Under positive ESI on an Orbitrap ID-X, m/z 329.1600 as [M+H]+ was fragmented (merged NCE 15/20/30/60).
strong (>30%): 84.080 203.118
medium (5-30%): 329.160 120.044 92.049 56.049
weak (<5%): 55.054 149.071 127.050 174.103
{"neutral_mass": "328.1535", "precursor_ion": "C17H21N4O3+", "fragments": "203.118 C12H15N2O+, 120.044 C7H6NO+, 84.080 C5H10N+", "diagnostic_ions": "84.080 = tetrahydropyridinium (piperidine type)", "formula": "C17H20N4O3", "rdbe": "10", "groups": "amide, methoxy, pyridine, piperidine", "smiles": "COc1nccnc1OC1CCCN(C(=O)Cc2cccnc2)C1"}
